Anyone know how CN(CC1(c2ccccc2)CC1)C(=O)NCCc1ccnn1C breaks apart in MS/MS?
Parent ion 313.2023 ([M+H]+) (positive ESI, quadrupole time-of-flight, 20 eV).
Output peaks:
{109.076, 18} "C6H9N2+"
{126.103, 18} "C6H12N3+"
{131.086, 60} "C10H11+"
{152.082, 13} "C7H10N3O+"
{160.112, 11} "C11H14N+"
{162.128, 100} "C11H16N+"
{183.125, 18} "C8H15N4O+"
{188.108, 93} "C12H14NO+"
{205.134, 7} "C12H17N2O+"
{217.134, 3} "C13H17N2O+"
{256.182, 4}
{313.203, 74} "C18H25N4O+"
CCS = 169.1
